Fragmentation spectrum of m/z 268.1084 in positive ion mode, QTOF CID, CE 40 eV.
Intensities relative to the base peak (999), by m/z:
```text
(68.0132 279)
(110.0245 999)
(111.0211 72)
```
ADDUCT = [M+H]+
FORMULA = C15H13N3O2
RDBE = 11
NAME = N-(4-cyanophenyl)-N-cyclopropyl-5-methyl-1,3-oxazole-4-carboxamide
SMILES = Cc1ocnc1C(=O)N(c1ccc(C#N)cc1)C1CC1
